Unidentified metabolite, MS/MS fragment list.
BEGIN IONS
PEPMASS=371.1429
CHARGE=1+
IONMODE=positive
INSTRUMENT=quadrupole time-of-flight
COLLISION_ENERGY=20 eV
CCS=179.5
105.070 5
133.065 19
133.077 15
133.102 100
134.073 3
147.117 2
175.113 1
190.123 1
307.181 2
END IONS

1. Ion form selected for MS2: [M+H]+
2. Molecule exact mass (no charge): 370.1351
3. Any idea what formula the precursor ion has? C20H23N2O3S+
4. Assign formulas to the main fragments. 133.102 C10H13+, 133.077 C8H9N2+, 105.070 C8H9+
5. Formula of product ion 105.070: C8H9+
6. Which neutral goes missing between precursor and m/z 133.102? C10H10N2O3S
7. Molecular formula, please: C20H22N2O3S
8. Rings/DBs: 11
9. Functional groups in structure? sulfone, benzene ring
10. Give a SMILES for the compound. Cc1ccc(-c2noc(CS(=O)(=O)Cc3ccc(C(C)C)cc3)n2)cc1
